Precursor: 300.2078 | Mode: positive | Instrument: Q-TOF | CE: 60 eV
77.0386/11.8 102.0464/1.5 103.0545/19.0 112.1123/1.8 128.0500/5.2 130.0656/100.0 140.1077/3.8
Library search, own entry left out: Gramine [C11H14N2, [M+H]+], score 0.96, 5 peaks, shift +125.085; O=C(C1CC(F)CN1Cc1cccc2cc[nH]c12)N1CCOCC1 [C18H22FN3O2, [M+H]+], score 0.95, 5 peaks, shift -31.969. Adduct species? [M+H]+. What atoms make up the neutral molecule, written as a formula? C18H25N3O. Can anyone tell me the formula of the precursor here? C18H26N3O+. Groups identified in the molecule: amide, tertiary amine, benzene ring, indole, piperidine. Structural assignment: CC1CC(C(=O)N(C)Cc2cc3ccccc3[nH]2)CCN1C.
